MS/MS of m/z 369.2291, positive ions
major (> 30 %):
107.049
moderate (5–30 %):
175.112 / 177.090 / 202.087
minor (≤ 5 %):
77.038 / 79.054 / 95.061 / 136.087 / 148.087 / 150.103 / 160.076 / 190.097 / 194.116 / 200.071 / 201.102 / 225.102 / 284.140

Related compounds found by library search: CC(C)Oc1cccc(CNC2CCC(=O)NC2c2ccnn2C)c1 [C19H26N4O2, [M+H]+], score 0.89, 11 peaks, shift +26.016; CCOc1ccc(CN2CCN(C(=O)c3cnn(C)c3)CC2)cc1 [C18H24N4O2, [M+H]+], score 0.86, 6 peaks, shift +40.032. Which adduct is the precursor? [M+H]+. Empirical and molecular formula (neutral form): C21H28N4O2. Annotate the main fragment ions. 202.087 C12H12NO2+; 175.112 C12H15O+; 107.049 C7H7O+. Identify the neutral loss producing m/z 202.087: C9H17N3. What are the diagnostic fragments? 77.038 = phenyl. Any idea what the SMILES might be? Cn1cc(C2NC(=O)CCC2NCc2cccc(OC3CCCC3)c2)cn1. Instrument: Bruker timsTOF Pro 2. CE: 40 eV. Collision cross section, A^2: 198.2.
